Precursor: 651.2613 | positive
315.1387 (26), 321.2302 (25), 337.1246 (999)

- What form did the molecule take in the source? [2M+Na]+
- Neutral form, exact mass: 314.1354
- Which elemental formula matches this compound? C14H17F3N4O
- Instrument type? Bruker timsTOF Pro 2
- CE: 40 eV
- CCS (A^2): 252.5
